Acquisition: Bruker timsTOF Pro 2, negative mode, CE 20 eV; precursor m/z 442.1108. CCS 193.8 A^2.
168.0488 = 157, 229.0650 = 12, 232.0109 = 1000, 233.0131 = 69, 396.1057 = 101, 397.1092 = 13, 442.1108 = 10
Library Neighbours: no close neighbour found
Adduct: [M+HCOO]-
Candidate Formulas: C16H25ClFNO5S (0.0 ppm), C17H23N3O4S2 (-1.0 ppm), C17H15N7O5 (-2.2 ppm), C16H18F2N5O3P (+2.7 ppm), C11H18F6N5O2P (+6.0 ppm); 157 CHNOPSFCl formulas within 10 ppm
Formula: C17H23N3O4S2
Fragments: 396.1057 C17H22N3O4S2-; 232.0109 C8H10NO3S2-; 168.0488 C8H10NOS-
Name: N-(1-{5-[(3-hydroxypropyl)[(pyridin-2-yl)methyl]sulfamoyl]thiophen-2-yl}ethyl)acetamide
Smiles: CC(=O)NC(C)c1ccc(S(=O)(=O)N(CCCO)Cc2ccccn2)s1
